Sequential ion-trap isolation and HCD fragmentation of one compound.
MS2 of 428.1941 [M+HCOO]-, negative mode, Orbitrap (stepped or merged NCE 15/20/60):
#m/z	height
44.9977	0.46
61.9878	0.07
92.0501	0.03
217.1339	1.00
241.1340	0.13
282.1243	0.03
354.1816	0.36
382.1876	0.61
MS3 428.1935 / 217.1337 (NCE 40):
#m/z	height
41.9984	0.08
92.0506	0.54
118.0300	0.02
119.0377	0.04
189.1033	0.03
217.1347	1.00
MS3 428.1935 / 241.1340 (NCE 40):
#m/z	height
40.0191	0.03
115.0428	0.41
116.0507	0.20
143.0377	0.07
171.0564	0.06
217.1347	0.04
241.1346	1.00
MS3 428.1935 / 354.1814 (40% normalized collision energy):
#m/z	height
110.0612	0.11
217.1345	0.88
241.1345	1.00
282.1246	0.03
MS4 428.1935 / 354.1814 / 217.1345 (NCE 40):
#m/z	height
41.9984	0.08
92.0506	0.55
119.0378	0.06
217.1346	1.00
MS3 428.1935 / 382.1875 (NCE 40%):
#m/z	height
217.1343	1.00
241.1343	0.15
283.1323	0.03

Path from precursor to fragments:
C21H26N5O5-, minus C8H9N3O4 gives C13H17N2O-
C21H26N5O5-, minus CH2O2 gives C20H24N5O3-
What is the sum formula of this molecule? C20H25N5O3. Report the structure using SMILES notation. O=C(Nc1ccc(C(=O)N2CCCCCC2)cc1)c1cn(C2CCOC2)nn1. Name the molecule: N-[4-(azepane-1-carbonyl)phenyl]-1-(oxolan-3-yl)-1H-1,2,3-triazole-4-carboxamide.
